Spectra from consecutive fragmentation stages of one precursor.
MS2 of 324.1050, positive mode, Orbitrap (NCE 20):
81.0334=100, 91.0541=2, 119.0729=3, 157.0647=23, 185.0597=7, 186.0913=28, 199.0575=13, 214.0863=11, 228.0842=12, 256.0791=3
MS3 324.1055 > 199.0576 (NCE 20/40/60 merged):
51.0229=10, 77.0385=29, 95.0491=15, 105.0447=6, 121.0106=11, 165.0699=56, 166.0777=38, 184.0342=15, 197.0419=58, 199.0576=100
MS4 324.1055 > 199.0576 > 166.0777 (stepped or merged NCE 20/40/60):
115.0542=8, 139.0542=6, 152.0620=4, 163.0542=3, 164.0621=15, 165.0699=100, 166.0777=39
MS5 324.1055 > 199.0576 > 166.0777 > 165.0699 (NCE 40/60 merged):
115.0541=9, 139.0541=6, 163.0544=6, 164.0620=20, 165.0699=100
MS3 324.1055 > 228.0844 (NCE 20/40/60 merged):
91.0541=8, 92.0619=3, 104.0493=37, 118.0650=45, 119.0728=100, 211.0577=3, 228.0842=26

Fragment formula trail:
C19H18NO2S+ -(C6H7NO2)-> C13H11S+ -(HS)-> C13H10+ -(H)-> C13H9+
C19H18NO2S+ -(C5H4O2)-> C14H14NS+
{"adduct": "[M+H]+", "formula": "C19H17NO2S", "smiles": "O=C(NCc1ccco1)C(Sc1ccccc1)c1ccccc1"}
